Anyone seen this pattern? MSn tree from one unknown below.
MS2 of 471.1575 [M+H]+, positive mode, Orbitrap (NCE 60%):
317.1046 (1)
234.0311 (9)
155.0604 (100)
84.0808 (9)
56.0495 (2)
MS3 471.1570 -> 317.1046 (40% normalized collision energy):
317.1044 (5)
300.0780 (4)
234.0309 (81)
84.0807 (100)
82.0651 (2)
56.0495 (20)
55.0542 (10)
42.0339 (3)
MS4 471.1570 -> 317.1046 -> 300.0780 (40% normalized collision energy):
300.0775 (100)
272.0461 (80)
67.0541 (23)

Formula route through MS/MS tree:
C23H22F3N6S+ -(C10H6N2)-> C13H16F3N4S+ -(H3N)-> C13H13F3N3S+
1. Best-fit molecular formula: C23H21F3N6S
2. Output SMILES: N#Cc1cc2cc(CN3CCC(Nc4ncnc5sc(CC(F)(F)F)cc45)CC3)ccc2[nH]1
